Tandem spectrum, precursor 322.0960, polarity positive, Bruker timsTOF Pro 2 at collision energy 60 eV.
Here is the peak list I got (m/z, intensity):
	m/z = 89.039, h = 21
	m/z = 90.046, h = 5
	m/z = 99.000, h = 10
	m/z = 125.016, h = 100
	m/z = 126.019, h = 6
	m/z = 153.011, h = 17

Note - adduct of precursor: [M+H]+
Loss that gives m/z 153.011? C7H11N3O2
Write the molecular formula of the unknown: C15H16ClN3O3
Proposed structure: Cc1c(Cl)cccc1C(=O)NC1COCC1Oc1cn[nH]c1
